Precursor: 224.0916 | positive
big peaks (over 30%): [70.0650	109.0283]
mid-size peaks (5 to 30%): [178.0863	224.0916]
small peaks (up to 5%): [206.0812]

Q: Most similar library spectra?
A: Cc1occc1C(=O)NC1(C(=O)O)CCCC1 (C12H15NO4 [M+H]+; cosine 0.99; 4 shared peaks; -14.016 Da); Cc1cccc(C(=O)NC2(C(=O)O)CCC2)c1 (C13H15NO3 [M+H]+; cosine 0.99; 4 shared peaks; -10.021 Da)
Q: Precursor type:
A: [M+H]+
Q: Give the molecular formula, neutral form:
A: C11H13NO4
Q: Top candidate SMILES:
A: Cc1occc1C(=O)NC1(C(=O)O)CCC1
Q: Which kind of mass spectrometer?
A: Orbitrap ID-X
Q: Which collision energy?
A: NCE 15
